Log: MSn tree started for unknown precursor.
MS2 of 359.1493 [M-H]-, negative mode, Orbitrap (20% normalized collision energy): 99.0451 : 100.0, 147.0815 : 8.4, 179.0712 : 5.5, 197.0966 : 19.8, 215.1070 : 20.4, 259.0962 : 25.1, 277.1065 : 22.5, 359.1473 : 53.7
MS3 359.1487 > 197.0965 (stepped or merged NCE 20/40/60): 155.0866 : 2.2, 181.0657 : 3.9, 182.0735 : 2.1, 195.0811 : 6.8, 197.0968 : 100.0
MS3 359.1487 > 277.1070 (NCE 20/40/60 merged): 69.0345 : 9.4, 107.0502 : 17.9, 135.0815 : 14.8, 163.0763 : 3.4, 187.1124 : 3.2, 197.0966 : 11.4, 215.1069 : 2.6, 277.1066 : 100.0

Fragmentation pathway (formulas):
C20H23O6- -(C6H10O5)-> C14H13O-
C20H23O6- -(C5H6O)-> C15H17O5-
Proposed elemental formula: C20H24O6
2D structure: C=C1C(=O)OC2CC(C)=CC(=O)C=C(C)C(OC(=O)C(C)=CC)C(O)C12
